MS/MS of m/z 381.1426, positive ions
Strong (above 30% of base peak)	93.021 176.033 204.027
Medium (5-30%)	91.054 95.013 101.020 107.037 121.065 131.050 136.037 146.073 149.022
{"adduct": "[M+H]+", "formula": "C19H19F3N2O3", "fragments": "204.027 C8H5F3NO2+; 176.033 C7H5F3NO+; 93.021 C5H3NO+", "smiles": "COc1ccc(C2CCCN2C(=O)c2ccc(OCC(F)(F)F)nc2)cc1", "instrument": "Bruker timsTOF Pro 2", "collision_energy": "60 eV", "ccs": "190.9"}
